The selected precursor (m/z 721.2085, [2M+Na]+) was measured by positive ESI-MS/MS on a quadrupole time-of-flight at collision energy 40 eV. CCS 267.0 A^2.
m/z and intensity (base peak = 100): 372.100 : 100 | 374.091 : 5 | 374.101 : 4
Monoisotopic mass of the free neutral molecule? 349.1096. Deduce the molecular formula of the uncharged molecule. C16H19N3O4S.
